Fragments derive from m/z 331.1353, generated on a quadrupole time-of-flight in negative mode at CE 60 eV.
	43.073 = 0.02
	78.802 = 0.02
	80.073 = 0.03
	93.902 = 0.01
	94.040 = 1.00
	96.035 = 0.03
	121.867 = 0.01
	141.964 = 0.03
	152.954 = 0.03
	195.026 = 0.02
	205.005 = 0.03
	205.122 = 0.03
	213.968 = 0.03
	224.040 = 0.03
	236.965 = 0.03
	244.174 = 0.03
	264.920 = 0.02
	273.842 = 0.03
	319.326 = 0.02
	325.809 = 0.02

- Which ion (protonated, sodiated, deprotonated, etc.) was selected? [M-H]-
- Which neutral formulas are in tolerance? C17H21ClN4O (+6.6 ppm), C12H26F2N2O2S2 (+6.6 ppm), C9H20ClF3N8 (-7.8 ppm); 53 CHNOPSFCl formulas within 10 ppm
- Based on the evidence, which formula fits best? C17H21ClN4O
- Does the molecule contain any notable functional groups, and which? amide, benzene ring, piperidine, aryl chloride
- Name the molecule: 1-[3-chloro-4-(propan-2-yl)benzoyl]-3-(4H-1,2,4-triazol-3-yl)piperidine
- Propose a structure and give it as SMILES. CC(C)c1ccc(C(=O)N2CCCC(c3nnc[nH]3)C2)cc1Cl
